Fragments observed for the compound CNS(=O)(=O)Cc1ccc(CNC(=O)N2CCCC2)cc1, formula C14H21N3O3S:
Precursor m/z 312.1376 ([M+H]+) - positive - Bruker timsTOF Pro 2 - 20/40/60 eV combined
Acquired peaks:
Tall (over 30%): m/z 217.1338 [C13H17N2O+]
Medium (5 to 30%): m/z 104.0627 [C8H8+], 98.0604 [C5H8NO+], 72.0814 [C4H10N+], 312.1382 [C14H22N3O3S+], 103.0546 [C8H7+]
Short (up to 5%): m/z 198.0592 [C9H12NO2S+], 91.0546 [C7H7+], 78.0473 [C6H6+]
Ion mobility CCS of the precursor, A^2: 173.2
